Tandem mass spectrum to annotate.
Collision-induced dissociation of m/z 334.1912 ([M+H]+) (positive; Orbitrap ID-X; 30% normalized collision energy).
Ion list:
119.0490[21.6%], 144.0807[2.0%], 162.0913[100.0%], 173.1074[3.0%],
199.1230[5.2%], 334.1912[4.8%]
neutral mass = 333.1841
precursor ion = C21H24N3O+
fragments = 199.1230 C13H15N2+; 162.0913 C10H12NO+; 119.0490 C8H7O+
formula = C21H23N3O
rdbe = 12
groups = amide; benzene ring; pyrazole
smiles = C(Cn1nc(C)c(-c2ccccc2)c1C)NC(=O)c1ccccc1C
